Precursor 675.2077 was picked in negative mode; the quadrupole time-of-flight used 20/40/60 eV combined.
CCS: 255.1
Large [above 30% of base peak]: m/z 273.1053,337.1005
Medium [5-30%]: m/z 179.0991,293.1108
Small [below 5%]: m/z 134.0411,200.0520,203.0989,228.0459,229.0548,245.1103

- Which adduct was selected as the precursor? [2M-H]-
- Provide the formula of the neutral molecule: C16H16F2N2O4
- Please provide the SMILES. CN(C)C(CNC(=O)c1cc(C(=O)O)co1)c1c(F)cccc1F
- What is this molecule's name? 5-{[2-(2,6-difluorophenyl)-2-(dimethylamino)ethyl]carbamoyl}furan-3-carboxylic acid
